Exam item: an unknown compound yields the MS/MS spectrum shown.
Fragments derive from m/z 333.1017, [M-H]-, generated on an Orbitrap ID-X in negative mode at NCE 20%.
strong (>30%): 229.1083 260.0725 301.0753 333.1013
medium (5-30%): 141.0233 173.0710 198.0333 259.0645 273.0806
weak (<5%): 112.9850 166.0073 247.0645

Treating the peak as [M-H]- leaves a neutral of 333.1017 + 1.0073 = 334.1090 Da.
A 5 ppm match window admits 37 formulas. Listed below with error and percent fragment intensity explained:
C9H19N8O2PS +0.1 ppm, 99%
C10H19ClN8OS -0.4 ppm, 99%
C13H20FN2O5P -1.2 ppm, 99%
C8H21ClFN6O3P +1.3 ppm, 99%
C15H18N4O3S -2.9 ppm, 99%
Tied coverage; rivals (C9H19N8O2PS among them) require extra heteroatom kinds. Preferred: C15H18N4O3S, -2.9 ppm, RDBE 9.
Main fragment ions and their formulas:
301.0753 C14H13N4O2S-, loss of methanol (CH4O)
273.0806 C13H13N4OS-, loss of C2H4O2
259.0645 C12H11N4OS-, loss of C3H6O2
247.0645 C11H11N4OS-, loss of C4H6O2
229.1083 C12H13N4O-, loss of C3H4O2S
198.0333 C7H8N3O2S-, loss of C8H9NO
166.0073 C6H4N3OS-, loss of C9H13NO2
141.0233 C4H5N4S-, loss of C11H12O3
Here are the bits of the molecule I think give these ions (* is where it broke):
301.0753 *C(=O)CSc1nnc(CNC(=O)c2cccc(C)c2)n1C
273.0806 *CSc1nnc(CNC(=O)c2cccc(C)c2)n1C
259.0645 *Sc1nnc(CNC(=O)c2cccc(C)c2)n1C
229.1083 *c1nnc(CNC(=O)c2cccc(C)c2)n1C
Pretty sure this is COC(=O)CSc1nnc(CNC(=O)c2cccc(C)c2)n1C - formula checks out as C15H18N4O3S.
